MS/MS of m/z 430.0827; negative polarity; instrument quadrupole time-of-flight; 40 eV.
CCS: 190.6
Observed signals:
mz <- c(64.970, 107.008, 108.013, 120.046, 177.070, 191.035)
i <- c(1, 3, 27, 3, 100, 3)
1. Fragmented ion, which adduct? [M+Cl]-
2. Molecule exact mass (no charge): 395.1127
3. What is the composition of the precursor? C15H20ClF3N3O4S-
4. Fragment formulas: 177.070 C6H13N2O2S-; 120.046 C7H6NO-; 108.013 C2H6NO2S-
5. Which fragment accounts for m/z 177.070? C6H13N2O2S-
6. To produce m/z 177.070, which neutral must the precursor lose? C9H7ClF3NO2
7. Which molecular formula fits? C15H20F3N3O4S
8. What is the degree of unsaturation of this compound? 6
9. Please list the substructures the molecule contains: sulfonamide; urea; benzene ring; pyrrolidine; aryl fluoride
10. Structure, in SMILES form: CCNS(=O)(=O)C1CCN(C(=O)NCc2ccc(OC(F)F)c(F)c2)C1
